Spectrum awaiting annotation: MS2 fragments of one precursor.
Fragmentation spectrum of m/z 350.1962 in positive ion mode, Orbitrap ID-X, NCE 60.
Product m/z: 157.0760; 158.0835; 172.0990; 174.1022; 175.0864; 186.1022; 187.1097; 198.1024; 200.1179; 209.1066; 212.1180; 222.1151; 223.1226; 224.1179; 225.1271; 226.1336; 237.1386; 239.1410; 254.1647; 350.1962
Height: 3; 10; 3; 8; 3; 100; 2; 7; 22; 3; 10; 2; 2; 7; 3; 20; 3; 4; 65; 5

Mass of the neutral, [M+H]+ basis: 350.1962 - 1.0073 = 349.1889 Da
Note: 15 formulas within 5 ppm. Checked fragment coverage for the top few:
C12H27N7O3S -2.0 ppm, 43%
C13H28N5O4P +3.0 ppm, 44%
C14H27F4NO4 +3.7 ppm, 81%
C20H23N5O -3.8 ppm, 100%
The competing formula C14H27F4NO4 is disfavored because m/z 158.0835, explained by C20H23N5O as C10H10N2+, is not a subformula ion of it.
Scoring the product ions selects C20H23N5O (mass error -3.8 ppm, RDBE 12).
What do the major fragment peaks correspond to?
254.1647 C16H20N3+, loss of C4H4N2O
226.1336 C14H16N3+, loss of C6H8N2O
200.1179 C12H14N3+, loss of C8H10N2O
186.1022 C11H12N3+, loss of C9H12N2O
158.0835 C10H10N2+, loss of C10H14N3O
Fragment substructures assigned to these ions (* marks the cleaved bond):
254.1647 *CC1CCN(c2ccc3c(C)cc(C)nc3n2)CC1
158.0835 *c1ccc2c(C)cc(C)nc2n1
Identification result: 2,4-dimethyl-7-{4-[(pyrazin-2-yloxy)methyl]piperidin-1-yl}-1,8-naphthyridine (C20H23N5O) with SMILES c1(OCC2CCN(c3ccc4c(C)cc(C)nc4n3)CC2)cnccn1.
